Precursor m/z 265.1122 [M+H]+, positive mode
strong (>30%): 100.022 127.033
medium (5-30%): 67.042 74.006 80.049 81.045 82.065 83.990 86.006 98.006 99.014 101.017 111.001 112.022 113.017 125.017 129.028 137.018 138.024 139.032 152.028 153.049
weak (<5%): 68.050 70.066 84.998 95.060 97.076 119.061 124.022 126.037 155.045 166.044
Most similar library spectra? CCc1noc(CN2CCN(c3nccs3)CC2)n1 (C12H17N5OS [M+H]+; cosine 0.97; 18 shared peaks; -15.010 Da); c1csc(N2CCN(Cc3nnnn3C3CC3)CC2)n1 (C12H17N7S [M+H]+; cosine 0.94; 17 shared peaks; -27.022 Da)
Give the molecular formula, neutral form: C12H16N4OS
Annotate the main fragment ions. 153.049 C7H9N2S+, 127.033 C5H7N2S+, 111.001 C4H3N2S+, 101.017 C3H5N2S+, 80.049 C5H6N+
What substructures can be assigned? tertiary amine, piperazine, thiazole
Enter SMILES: Cc1cc(CN2CCN(c3nccs3)CC2)no1
Which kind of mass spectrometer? Bruker timsTOF Pro 2
Which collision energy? 60 eV
CCS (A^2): 159.1
